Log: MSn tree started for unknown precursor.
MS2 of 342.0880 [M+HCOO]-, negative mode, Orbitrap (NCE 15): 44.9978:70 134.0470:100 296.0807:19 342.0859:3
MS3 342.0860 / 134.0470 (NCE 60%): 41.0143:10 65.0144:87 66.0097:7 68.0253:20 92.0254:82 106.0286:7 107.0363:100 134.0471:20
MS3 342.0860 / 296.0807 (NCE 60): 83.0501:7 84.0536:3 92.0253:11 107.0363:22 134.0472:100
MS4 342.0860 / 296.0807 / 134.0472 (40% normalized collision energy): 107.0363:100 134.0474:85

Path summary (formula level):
C12H16N5O5S-, minus C7H12O5S gives C5H4N5-
C12H16N5O5S-, minus CH2O2 gives C11H14N5O3S-, minus C6H10O3S gives C5H4N5-
Q: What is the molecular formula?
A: C11H15N5O3S
Q: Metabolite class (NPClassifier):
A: Carbohydrates / Nucleosides
Q: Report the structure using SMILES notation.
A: CSCC1OC(n2cnc3c(N)ncnc32)C(O)C1O
Q: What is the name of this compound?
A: 2-(6-aminopurin-9-yl)-5-(methylsulfanylmethyl)oxolane-3,4-diol
